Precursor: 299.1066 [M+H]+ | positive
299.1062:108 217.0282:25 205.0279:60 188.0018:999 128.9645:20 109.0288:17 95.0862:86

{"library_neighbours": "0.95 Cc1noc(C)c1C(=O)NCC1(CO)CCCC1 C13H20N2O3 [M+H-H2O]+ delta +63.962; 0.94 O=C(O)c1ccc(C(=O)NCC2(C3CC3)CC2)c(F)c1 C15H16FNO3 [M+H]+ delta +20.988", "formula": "C13H18N2O4S", "fragments": "205.0279 C6H9N2O4S+, 188.0018 C6H6NO4S+, 95.0862 C7H11+", "smiles": "c1(S(N)(=O)=O)cc(C(=O)NCC2CC=CCC2)c(C)o1", "name": "N-[(cyclohex-3-en-1-yl)methyl]-2-methyl-5-sulfamoylfuran-3-carboxamide", "instrument": "Bruker timsTOF Pro 2", "collision_energy": "stepped 20/40/60 eV", "ccs": "173.8"}
